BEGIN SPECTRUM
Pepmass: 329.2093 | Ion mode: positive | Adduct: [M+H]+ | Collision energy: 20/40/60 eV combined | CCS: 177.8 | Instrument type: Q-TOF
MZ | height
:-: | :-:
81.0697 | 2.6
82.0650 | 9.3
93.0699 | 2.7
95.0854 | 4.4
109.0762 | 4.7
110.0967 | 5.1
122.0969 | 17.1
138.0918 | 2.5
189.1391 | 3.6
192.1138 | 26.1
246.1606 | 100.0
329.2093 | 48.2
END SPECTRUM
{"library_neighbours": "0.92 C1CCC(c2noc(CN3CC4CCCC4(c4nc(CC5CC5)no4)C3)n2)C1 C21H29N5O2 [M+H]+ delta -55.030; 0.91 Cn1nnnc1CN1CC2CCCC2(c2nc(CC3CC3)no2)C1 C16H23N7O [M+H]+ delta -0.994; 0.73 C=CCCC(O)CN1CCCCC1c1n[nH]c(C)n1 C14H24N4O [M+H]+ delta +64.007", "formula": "C17H24N6O", "precursor_ion": "C17H25N6O+", "groups": "tertiary amine, pyrrolidine", "smiles": "C(c1noc(C23CCCC2CN(Cc2ncnn2C)C3)n1)C1CC1"}
